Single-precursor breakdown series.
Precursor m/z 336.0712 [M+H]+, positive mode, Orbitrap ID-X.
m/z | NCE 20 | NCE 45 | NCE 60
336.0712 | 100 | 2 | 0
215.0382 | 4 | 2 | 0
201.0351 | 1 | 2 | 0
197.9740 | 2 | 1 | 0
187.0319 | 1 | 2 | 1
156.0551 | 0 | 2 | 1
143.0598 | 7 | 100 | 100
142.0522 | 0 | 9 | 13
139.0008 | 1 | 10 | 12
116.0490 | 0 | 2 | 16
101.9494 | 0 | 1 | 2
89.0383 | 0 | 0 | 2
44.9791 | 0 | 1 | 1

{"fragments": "116.0490 C8H6N+", "formula": "C17H10FN5S", "smiles": "Fc1cccc(-c2nn3c(-c4cc5ccccc5[nH]4)nnc3s2)c1", "name": "2-[6-(3-fluorophenyl)[1,2,4]triazolo[3,4-b][1,3,4]thiadiazol-3-yl]-1H-indole"}
